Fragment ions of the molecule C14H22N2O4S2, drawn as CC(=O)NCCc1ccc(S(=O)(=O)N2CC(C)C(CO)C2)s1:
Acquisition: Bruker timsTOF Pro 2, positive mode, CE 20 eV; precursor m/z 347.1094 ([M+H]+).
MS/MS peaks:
97.089 12 C6H11N+
111.026 18 C6H7S+
116.107 43 C6H14NO+
126.038 52 C6H8NS+
168.048 100 C8H10NOS+
170.064 30 C8H12NOS+
305.100 49 C12H21N2O3S2+
347.110 42 C14H23N2O4S2+
